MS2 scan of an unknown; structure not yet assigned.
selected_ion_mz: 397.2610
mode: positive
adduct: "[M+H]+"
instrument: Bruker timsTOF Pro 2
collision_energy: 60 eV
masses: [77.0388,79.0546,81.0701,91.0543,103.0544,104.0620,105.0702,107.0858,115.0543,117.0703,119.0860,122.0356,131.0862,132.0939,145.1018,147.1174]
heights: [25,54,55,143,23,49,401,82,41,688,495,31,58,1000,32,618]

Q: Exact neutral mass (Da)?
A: 396.2525
Q: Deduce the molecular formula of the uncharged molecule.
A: C23H32N4O2
Q: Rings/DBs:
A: 10
Q: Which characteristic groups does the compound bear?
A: urea, benzene ring, pyrazole
Q: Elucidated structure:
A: CC(C)(C)c1ccc(Cn2nccc2NC(=O)N2CCOCC3(CCC3)C2)cc1
